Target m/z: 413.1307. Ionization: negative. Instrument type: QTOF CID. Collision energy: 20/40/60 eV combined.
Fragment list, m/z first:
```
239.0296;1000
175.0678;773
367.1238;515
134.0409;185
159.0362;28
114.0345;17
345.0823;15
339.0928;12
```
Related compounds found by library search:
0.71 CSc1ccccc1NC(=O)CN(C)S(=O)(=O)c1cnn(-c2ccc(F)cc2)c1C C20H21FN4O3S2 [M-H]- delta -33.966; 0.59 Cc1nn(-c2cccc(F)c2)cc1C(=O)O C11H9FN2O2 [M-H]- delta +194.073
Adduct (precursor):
[M+HCOO]-
Identify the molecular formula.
C16H21FN4O3S
Which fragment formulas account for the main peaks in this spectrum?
367.1238 C16H20FN4O3S-, 239.0296 C10H8FN2O2S-, 175.0678 C10H8FN2-
Deduced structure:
CCNC(=O)CN(CC)S(=O)(=O)c1cnn(-c2ccc(F)cc2)c1C
